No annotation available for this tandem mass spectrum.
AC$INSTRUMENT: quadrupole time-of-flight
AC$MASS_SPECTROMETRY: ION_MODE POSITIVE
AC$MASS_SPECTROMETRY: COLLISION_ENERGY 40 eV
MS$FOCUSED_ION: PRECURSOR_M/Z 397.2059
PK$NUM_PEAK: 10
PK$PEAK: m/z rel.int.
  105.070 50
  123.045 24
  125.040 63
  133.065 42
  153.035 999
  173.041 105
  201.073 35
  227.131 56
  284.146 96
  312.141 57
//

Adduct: [M+H]+
Neutral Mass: 396.1973
Precursor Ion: C19H27F2N4O3+
Formula: C19H26F2N4O3
Name: 5-(1-{[2-(difluoromethoxy)-3-ethoxyphenyl]methyl}piperidin-3-yl)-N,N-dimethyl-1,2,4-oxadiazol-3-amine
Smiles: CCOc1cccc(CN2CCCC(c3nc(N(C)C)no3)C2)c1OC(F)F
